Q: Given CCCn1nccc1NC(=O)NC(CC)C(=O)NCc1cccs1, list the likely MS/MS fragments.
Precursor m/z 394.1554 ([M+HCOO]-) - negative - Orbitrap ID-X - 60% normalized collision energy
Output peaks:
m/z 41.998,47.9 "CNO-"; 82.040,39.6; 82.995,100.0; 97.004,11.2; 194.014,17.9; 197.074,46.0.
